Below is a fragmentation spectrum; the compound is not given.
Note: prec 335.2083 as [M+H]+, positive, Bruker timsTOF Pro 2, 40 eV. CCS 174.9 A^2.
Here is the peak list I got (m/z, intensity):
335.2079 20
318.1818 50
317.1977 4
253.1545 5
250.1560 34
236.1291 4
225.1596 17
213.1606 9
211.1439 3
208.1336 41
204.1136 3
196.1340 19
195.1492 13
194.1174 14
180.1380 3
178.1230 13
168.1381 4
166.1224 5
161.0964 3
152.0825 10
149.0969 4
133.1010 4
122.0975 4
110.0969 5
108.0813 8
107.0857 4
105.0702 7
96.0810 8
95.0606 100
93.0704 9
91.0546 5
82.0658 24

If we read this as [M+H]+, the neutral should be 335.2083 - 1.0073 = 334.2010 Da.
My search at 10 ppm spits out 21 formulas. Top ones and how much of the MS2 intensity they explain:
C10H26N10OS -0.5 ppm, 95%
C17H26N4O3 +1.6 ppm, 99%
C12H27ClN8O +4.2 ppm, 86%
C11H27N8O2P +4.7 ppm, 98%
C10H23FN10O2 +6.2 ppm, 97%
Parsimony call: C17H26N4O3 (+1.6 ppm, RDBE 7) beats C11H27N8O2P, which covers the fragments equally but needs more heteroatom kinds.
Subformula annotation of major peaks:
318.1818 C17H24N3O3+, loss of ammonia (H3N)
250.1560 C13H20N3O2+, loss of C4H7NO
225.1596 C12H21N2O2+, loss of C5H6N2O
208.1336 C12H18NO2+, loss of C5H9N3O
196.1340 C11H18NO2+, loss of C6H9N3O
95.0606 C5H7N2+, loss of C12H20N2O3
82.0658 C5H8N+, loss of C12H19N3O3
For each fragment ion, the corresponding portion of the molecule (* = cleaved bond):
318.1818 *C(=O)C1CCOC1CC1CCN(C(=O)Cn2cc(C)cn2)CC1
250.1560 *OC(*)CC1CCN(C(=O)Cn2cc(C)cn2)CC1
208.1336 *CC(=O)N1CCC(CC2OCCC2*)CC1
95.0606 *Cn1cc(C)cn1
So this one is (2R,3R)-2-({1-[2-(4-methyl-1H-pyrazol-1-yl)acetyl]piperidin-4-yl}methyl)oxolane-3-carboxamide, C17H26N4O3, with SMILES Cc1cnn(CC(=O)N2CCC(CC3OCCC3C(N)=O)CC2)c1.
